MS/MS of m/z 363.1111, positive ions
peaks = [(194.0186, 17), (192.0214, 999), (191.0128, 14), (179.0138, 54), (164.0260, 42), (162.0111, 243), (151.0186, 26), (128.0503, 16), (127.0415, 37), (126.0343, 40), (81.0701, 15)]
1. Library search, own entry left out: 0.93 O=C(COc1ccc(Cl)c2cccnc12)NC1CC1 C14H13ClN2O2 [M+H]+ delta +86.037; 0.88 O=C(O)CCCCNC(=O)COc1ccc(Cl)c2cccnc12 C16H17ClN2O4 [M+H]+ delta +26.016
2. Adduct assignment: [M+H]+
3. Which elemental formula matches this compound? C18H19ClN2O4
4. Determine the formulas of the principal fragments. 192.0214 C10H7ClNO+; 164.0260 C9H7ClN+; 162.0111 C9H5ClN+; 127.0415 C9H5N+; 126.0343 C9H4N+
5. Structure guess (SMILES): O=C(COc1ccc(Cl)c2cccnc12)NC1CCC(C(=O)O)CC1
6. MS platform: Bruker timsTOF Pro 2
7. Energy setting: 60 eV
8. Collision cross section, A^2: 188.6
